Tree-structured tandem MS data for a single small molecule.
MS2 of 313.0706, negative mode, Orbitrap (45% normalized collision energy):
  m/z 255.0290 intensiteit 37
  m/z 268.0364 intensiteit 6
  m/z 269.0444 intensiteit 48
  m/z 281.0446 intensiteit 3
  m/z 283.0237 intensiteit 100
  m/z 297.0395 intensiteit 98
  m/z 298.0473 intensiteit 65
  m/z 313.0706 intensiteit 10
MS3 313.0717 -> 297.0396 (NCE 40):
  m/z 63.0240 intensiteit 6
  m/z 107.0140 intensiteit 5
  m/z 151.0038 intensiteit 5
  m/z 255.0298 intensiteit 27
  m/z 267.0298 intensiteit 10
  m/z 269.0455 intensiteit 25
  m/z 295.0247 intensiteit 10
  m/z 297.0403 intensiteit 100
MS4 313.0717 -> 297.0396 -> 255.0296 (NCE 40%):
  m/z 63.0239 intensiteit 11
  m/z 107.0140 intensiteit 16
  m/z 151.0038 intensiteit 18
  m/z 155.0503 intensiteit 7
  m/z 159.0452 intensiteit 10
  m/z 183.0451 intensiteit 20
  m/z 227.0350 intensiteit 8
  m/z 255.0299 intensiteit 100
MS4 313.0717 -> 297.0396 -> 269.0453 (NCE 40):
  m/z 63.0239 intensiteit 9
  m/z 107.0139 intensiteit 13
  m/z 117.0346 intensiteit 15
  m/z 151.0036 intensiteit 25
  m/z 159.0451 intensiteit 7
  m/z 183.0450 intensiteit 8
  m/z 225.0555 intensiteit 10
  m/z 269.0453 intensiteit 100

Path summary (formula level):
C17H13O6- -(CH4)-> C16H9O6- -(C2H2O)-> C14H7O5-
C17H13O6- -(CH4)-> C16H9O6- -(CO)-> C15H9O5-
Name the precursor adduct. [M-H]-. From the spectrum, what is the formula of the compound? C17H14O6. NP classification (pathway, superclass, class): Shikimates and Phenylpropanoids; Flavonoids; Flavones. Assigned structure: COc1cc(O)c2c(=O)cc(-c3ccc(O)c(OC)c3)oc2c1. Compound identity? Velutin.
